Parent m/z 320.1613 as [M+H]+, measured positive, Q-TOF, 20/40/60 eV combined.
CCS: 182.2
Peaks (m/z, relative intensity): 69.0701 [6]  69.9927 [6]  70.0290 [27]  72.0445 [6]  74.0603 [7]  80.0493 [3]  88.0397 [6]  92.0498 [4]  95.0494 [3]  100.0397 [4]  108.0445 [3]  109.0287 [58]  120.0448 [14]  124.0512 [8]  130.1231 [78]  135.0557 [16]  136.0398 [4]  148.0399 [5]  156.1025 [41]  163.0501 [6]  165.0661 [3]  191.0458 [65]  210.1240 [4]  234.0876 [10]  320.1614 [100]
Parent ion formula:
C16H22N3O4+
What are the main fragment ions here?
191.0458 C9H7N2O3+; 156.1025 C8H14NO2+; 130.1231 C7H16NO+; 109.0287 C6H5O2+; 70.0290 C3H4NO+
Give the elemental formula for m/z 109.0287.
C6H5O2+
What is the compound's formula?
C16H21N3O4
Double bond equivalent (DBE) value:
8
What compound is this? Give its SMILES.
C1C(CCC)OCCN1C(=O)Nc1cc(-c2ccoc2C)on1
